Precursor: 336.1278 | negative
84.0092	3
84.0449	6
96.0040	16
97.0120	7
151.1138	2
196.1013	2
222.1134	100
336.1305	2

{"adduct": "[M-H]-", "formula": "C17H23NO4S", "smiles": "O=C(O)C12CCC(C(=O)NC(CO)Cc3cccs3)(CC1)CC2", "instrument": "Bruker timsTOF Pro 2", "collision_energy": "60 eV", "ccs": "190.7"}
